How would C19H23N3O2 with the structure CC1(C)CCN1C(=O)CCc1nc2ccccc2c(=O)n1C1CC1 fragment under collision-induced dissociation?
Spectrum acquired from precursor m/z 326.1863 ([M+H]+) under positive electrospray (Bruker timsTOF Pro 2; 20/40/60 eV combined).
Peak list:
173.0717(10) [C10H9N2O+] 201.0668(15) [C11H9N2O2+] 213.1033(4) [C13H13N2O+] 241.0982(100) [C14H13N2O2+] 326.1868(14) [C19H24N3O2+]
Ion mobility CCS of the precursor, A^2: 181.7
